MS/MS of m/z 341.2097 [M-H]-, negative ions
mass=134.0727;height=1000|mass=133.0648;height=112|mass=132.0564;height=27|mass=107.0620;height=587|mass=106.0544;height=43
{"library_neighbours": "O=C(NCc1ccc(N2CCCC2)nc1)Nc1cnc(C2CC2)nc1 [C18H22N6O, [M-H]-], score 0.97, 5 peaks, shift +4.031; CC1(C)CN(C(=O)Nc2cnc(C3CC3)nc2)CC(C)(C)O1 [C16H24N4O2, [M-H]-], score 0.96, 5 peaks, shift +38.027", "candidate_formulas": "C18H26N6O (+0.5 ppm), C10H30N8O3S (+2.4 ppm), C12H31ClN6O3 (+6.9 ppm); 26 CHNOPSFCl formulas within 10 ppm", "formula": "C18H26N6O", "precursor_ion": "C18H25N6O-", "smiles": "Cc1nn(C(C)(C)C)cc1C(C)NC(=O)Nc1cnc(C2CC2)nc1", "instrument": "Bruker timsTOF Pro 2", "collision_energy": "60 eV", "ccs": "198.5"}
